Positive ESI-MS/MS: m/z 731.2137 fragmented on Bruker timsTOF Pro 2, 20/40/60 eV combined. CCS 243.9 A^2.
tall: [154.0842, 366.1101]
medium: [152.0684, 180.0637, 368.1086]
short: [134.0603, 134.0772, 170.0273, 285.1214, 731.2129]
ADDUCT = [2M+H]+
FORMULA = C14H18F3N3O3S
GROUPS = sulfonamide, urea, benzene ring, piperidine, trifluoromethyl
SMILES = NS(=O)(=O)c1cccc(CNC(=O)N2CCC(C(F)(F)F)CC2)c1
